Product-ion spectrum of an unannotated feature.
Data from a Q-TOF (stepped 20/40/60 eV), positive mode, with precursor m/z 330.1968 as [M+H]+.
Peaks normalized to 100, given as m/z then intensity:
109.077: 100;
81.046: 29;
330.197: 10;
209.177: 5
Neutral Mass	329.1885
Precursor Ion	C14H28N5O2S+
Fragments	209.177 C11H21N4+, 109.077 C6H9N2+, 81.046 C4H5N2+
Formula	C14H27N5O2S
Rdbe	4
Groups	tertiary amine, sulfonamide, pyrazole
Smiles	CCn1cc(CN2CCCN(S(=O)(=O)NC(C)C)CC2)cn1
Name	4-[(1-ethyl-1H-pyrazol-4-yl)methyl]-N-(propan-2-yl)-1,4-diazepane-1-sulfonamide
